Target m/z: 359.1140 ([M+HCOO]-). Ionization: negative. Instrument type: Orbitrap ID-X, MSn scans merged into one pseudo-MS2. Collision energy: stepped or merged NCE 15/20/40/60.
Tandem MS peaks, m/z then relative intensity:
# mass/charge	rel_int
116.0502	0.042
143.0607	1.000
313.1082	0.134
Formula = C19H14N4O
Precursor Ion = C20H15N4O3-
Fragments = 313.1082 C19H13N4O-; 143.0607 C9H7N2-
Class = Organoheterocyclic compounds / Quinolines and derivatives
Smiles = O=C(Nc1ccc2ncccc2c1)Nc1ccc2ncccc2c1
Name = 1,3-Di-6-quinolylurea
